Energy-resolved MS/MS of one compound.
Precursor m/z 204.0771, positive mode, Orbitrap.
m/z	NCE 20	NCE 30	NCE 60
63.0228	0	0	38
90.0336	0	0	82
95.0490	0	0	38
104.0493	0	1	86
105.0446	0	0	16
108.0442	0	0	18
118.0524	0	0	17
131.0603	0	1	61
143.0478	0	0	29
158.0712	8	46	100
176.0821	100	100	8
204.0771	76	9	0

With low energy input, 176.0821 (C9H10N3O+) is the prominent product ion; with high energy input, 158.0712 (C9H8N3+) is.
Adduct	[M+H]+
Fragments	176.0821 C9H10N3O+; 158.0712 C9H8N3+; 143.0478 C8H5N3+; 108.0442 C6H6NO+; 90.0336 C6H4N+; 63.0228 C5H3+
Formula	C10H9N3O2
Smiles	n1cc(-c2cnn(C)c2)ccc1C(=O)O
